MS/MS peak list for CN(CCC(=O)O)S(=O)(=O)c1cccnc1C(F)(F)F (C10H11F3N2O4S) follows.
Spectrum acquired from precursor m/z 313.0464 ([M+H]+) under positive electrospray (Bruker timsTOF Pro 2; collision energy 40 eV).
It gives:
# SMALL
84.046 144.026
# MEDIUM
96.025 101.020 102.055 110.041 127.024 136.039 148.037 159.987 164.032 187.982 209.983 253.026
# LARGE
128.031 146.022 201.013
